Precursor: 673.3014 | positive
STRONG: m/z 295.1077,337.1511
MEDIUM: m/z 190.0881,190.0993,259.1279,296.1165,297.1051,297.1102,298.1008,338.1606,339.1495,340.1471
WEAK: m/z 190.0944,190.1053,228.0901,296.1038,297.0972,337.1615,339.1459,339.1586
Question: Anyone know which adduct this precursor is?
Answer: [2M+H]+
Question: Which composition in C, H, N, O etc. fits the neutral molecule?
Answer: C15H21ClN6O
Question: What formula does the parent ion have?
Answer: C30H43Cl2N12O2+
Question: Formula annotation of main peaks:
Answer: 295.1077 C12H16ClN6O+; 259.1279 C12H15N6O+; 228.0901 C10H15ClN3O+
Question: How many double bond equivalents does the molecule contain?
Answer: 8
Question: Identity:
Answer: 4-chloro-2-methyl-5-{4-[4-(propan-2-yl)-4H-1,2,4-triazol-3-yl]piperidin-1-yl}-2,3-dihydropyridazin-3-one
Question: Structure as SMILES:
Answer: c1(C2CCN(c3cnn(C)c(=O)c3Cl)CC2)nncn1C(C)C
Question: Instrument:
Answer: Bruker timsTOF Pro 2
Question: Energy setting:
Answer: 60 eV
Question: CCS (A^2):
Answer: 243.6
